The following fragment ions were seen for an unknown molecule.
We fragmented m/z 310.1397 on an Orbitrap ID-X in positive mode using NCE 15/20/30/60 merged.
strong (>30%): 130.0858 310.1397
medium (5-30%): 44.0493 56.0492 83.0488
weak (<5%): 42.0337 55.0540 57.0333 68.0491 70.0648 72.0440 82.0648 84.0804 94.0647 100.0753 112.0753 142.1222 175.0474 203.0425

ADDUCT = [M+H]+
FORMULA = C14H19N3O5
SMILES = O=C(CCN1CC(O)CC1CO)Nc1ccccc1[N+](=O)[O-]
